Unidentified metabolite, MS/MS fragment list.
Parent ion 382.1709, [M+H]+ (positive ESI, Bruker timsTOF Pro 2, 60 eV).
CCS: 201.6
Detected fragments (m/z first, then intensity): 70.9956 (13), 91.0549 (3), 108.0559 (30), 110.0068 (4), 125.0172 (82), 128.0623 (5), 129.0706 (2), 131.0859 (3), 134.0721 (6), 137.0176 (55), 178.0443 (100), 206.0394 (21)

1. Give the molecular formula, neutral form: C20H23N5OS
2. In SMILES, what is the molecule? Cc1nc(-c2cnn(C)c2)sc1C(=O)N1CC(CN)C(c2ccccc2)C1
